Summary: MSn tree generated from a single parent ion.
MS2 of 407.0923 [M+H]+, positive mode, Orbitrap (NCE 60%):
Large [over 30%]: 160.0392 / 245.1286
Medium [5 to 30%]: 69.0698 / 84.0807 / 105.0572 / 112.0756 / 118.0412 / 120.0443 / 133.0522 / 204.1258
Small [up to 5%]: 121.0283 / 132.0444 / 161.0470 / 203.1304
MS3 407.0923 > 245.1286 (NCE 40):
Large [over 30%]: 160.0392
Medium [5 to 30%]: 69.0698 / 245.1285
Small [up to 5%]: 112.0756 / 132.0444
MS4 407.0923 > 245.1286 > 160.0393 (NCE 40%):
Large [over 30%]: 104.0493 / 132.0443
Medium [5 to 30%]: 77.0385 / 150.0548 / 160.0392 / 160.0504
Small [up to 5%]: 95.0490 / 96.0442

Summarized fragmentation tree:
C20H21Cl2N2O3+ -(C6H4Cl2O)-> C14H17N2O2+ -(C5H11N)-> C9H6NO2+
Question: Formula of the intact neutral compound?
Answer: C20H20Cl2N2O3
Question: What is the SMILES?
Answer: O=C(COc1ccc(Cl)cc1Cl)Nc1ccc(C(=O)N2CCCCC2)cc1
Question: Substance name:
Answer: 2-(2,4-dichlorophenoxy)-N-[4-(1-piperidinylcarbonyl)phenyl]acetamide
